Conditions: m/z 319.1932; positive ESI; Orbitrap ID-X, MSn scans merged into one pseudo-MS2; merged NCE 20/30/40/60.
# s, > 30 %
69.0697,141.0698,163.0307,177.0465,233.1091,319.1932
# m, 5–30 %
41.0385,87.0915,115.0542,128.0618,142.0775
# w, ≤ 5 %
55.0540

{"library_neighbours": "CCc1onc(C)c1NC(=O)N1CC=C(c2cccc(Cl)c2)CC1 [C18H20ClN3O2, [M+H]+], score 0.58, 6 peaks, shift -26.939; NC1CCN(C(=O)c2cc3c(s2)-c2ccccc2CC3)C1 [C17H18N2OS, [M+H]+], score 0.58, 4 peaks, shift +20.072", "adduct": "[M+H]+", "neutral_mass": "318.1863", "candidate_formulas": "C17H23FN4O (+1.0 ppm), C19H27ClN2 (-1.1 ppm), C16H30O4S (-1.8 ppm), C20H22N4 (+4.6 ppm); 9 CHNOPSFCl formulas within 5 ppm", "formula": "C19H27ClN2", "diagnostic_ions": "69.0697 = prenyl cation", "groups": "secondary amine, tertiary amine, benzene ring, piperazine, aryl chloride", "smiles": "CC1(C)CCC(CN2CCNCC2)=C(c2ccc(Cl)cc2)C1"}
